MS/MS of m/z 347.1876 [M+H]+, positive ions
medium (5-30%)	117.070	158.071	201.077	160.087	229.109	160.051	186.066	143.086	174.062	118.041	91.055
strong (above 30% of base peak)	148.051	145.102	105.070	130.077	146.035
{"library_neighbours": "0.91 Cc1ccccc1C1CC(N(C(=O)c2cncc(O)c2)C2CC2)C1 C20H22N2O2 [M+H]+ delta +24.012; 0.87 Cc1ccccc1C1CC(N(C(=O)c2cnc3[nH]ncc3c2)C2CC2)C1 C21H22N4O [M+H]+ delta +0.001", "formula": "C21H22N4O", "fragments": "148.051 C7H6N3O+, 145.102 C11H13+, 105.070 C8H9+", "diagnostic_ions": "91.055 = benzyl/tropylium", "smiles": "Cc1ccccc1C1CC(N(C(=O)c2cnc3cn[nH]c3c2)C2CC2)C1", "instrument": "Bruker timsTOF Pro 2", "collision_energy": "40 eV", "ccs": "189.5"}
